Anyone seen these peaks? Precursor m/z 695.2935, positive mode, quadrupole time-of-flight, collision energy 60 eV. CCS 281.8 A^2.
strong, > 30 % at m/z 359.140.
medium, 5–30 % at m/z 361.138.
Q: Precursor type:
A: [2M+Na]+
Q: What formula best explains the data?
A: C17H24N2O3S
Q: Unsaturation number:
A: 7
